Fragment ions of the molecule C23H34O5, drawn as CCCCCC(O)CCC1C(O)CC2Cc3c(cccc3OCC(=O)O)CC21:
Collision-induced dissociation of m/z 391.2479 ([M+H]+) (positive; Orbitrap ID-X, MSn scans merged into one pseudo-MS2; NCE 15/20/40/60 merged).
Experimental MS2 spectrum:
MZ	relative abundance	Annotation
67.054	34	C5H7+
81.070	25	C6H9+
95.085	37	C7H11+
145.065	37	C10H9O+
151.148	23	C11H19+
152.062	24	C12H8+
157.065	35	C11H9O+
165.070	21	C13H9+
169.065	27	C12H9O+
191.070	21	C11H11O3+
197.096	75	C14H13O+
203.070	33	C12H11O3+
215.070	30	C13H11O3+
243.101	62	C15H15O3+
257.117	23	C16H17O3+
355.226	100	C23H31O3+
